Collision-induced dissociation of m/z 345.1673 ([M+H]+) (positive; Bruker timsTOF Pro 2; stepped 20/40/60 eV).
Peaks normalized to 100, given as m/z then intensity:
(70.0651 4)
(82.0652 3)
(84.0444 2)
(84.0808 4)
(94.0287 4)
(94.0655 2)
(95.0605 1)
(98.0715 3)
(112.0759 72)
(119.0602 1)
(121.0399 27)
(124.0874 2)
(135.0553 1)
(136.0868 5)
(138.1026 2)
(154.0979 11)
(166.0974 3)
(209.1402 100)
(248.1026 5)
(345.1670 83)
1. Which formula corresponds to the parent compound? C16H20N6O3
2. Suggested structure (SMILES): Cc1nc(C)n(CC2CN(Cc3nc(-c4ccoc4)no3)CCO2)n1
